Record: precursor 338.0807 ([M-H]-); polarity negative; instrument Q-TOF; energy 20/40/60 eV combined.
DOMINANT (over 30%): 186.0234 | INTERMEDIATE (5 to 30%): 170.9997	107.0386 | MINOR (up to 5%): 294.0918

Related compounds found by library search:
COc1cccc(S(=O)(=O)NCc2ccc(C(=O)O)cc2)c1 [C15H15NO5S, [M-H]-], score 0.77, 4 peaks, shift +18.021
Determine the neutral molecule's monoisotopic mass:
339.0889
Formulas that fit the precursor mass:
C16H18ClNO5 (+1.8 ppm), C14H17N3O5S (-2.7 ppm), C15H15F2N3O2S (+7.9 ppm); 82 CHNOPSFCl formulas within 10 ppm
Proposed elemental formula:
C14H17N3O5S
What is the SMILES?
CCc1cc(CNS(=O)(=O)c2ccc(OC)c(C(=O)O)c2)[nH]n1
Proposed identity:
5-{[(3-ethyl-1H-pyrazol-5-yl)methyl]sulfamoyl}-2-methoxybenzoic acid
